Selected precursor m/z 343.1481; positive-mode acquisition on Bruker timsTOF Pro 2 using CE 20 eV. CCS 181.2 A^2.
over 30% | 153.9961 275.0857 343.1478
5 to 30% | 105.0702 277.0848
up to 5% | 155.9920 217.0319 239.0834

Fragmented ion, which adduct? [M+H]+
Anyone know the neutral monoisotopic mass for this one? 342.1402
Proposed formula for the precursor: C19H23N2O2S+
What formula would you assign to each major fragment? 275.0857 C14H15N2O2S+; 153.9961 C6H4NO2S+; 105.0702 C8H9+
Deduce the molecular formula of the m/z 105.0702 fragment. C8H9+
From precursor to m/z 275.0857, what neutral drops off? C5H8
What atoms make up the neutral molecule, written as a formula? C19H22N2O2S
Sum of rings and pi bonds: 10
Predicted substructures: amide, benzene ring, thiophene
Identify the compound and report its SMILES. NC(=O)c1ccc(C(=O)N(CCc2ccccc2)C2CCCC2)s1
What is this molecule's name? N2-cyclopentyl-N2-(2-phenylethyl)thiophene-2,5-dicarboxamide
